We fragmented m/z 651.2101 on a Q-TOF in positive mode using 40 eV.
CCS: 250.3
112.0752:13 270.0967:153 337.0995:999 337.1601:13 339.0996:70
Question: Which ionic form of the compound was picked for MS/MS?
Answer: [2M+Na]+
Question: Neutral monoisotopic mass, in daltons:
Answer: 314.1100
Question: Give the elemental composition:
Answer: C14H19FN2O3S
Question: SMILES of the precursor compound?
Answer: Cc1cc(F)cc(S(=O)(=O)N(C)C2(C(N)=O)CCCC2)c1
